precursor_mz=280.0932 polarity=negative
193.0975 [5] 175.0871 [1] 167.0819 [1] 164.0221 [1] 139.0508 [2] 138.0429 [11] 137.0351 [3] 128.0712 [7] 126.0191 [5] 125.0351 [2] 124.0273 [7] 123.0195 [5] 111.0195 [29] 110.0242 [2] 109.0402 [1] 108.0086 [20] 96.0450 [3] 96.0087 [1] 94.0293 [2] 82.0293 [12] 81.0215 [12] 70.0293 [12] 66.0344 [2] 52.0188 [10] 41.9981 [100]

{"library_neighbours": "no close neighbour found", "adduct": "[M-H]-", "formula": "C12H15N3O5", "fragments": "111.0195 C4H3N2O2-; 108.0086 C5H2NO2-; 81.0215 C4H3NO-; 70.0293 C3H4NO-; 41.9981 CNO-", "name": "2-[N-(cyclopropylmethyl)-2-(2,4-dioxo-1,2,3,4-tetrahydropyrimidin-1-yl)acetamido]acetic acid", "smiles": "C1CC1CN(CC(=O)O)C(=O)Cn1ccc(=O)[nH]c1=O", "instrument": "Orbitrap ID-X", "collision_energy": "60% (normalized)"}
